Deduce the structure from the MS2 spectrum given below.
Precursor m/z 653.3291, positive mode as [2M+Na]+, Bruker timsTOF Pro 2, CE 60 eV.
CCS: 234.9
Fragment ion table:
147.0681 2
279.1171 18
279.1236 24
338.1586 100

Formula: C16H21N5O2
Smiles: NC(=O)CC1(O)CCCN(Cc2cnn(-c3ccccc3)n2)C1
